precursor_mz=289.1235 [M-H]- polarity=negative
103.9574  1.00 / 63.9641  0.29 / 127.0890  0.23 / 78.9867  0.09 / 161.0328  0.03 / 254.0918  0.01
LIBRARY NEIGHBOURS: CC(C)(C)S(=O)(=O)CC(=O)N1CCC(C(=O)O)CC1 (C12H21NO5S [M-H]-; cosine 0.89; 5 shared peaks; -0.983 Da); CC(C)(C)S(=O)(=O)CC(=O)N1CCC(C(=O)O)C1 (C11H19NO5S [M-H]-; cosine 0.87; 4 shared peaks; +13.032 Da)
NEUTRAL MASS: 290.1300
CANDIDATE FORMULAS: C12H22N2O4S (+2.6 ppm), C14H24Cl2N2 (-3.0 ppm), C13H23FN2S2 (+7.3 ppm), C18H17F3 (+8.8 ppm); 27 CHNOPSFCl formulas within 10 ppm
FORMULA: C12H22N2O4S
GROUPS: amide, sulfone, piperidine
SMILES: CC(C)CS(=O)(=O)CC(=O)N1CCCC(C(N)=O)C1
INSTRUMENT: Bruker timsTOF Pro 2
COLLISION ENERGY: 60 eV
CCS: 168.6
